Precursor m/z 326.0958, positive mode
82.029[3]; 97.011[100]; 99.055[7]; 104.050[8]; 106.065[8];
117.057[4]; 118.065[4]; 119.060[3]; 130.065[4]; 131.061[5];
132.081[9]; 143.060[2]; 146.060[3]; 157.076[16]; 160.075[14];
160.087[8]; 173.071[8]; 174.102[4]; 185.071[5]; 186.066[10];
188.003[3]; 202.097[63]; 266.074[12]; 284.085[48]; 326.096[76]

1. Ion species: [M+H]+
2. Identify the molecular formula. C17H15N3O2S
3. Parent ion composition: C17H16N3O2S+
4. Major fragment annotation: 284.085 C15H14N3OS+, 266.074 C15H12N3S+, 202.097 C11H12N3O+, 186.066 C10H8N3O+, 160.075 C10H10NO+, 132.081 C9H10N+, 104.050 C7H6N+, 97.011 C5H5S+
5. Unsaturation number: 12
6. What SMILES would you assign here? O=C1CC(c2noc(Cc3cccs3)n2)CN1c1ccccc1
7. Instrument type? Orbitrap ID-X
8. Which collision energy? NCE 20/30/60 merged
